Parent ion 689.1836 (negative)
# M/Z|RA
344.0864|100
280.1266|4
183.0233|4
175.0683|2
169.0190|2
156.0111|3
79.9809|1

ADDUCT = [2M-H]-
FORMULA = C17H16FN3O2S
FRAGMENTS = 183.0233 C7H7N2O2S-
RDBE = 11
GROUPS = sulfonamide; benzene ring; pyridine; aryl fluoride
SMILES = Cc1cc(NCc2cccc(S(N)(=O)=O)c2)c2cccc(F)c2n1
NAME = 3-{[(8-fluoro-2-methylquinolin-4-yl)amino]methyl}benzene-1-sulfonamide
INSTRUMENT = Bruker timsTOF Pro 2
COLLISION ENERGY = 60 eV
CCS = 251.4
